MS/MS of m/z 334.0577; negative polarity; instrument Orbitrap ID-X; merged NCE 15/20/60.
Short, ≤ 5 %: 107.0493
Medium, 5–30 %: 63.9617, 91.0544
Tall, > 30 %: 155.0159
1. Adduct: [M-H]-
2. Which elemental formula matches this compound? C16H17NO3S2
3. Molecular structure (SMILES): COc1cccc(C(=S)NCS(=O)(=O)c2ccc(C)cc2)c1
